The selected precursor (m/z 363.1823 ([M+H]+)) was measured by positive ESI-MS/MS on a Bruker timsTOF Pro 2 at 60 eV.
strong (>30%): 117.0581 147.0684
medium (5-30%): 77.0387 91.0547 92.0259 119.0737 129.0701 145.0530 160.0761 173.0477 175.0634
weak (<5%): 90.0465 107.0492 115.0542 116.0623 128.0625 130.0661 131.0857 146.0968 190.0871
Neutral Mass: 362.1743
Precursor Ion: C21H23N4O2+
Formula: C21H22N4O2
Rdbe: 13
Smiles: COc1ccc(-n2nnc(C(=O)N3Cc4ccccc4CC3C)c2C)cc1
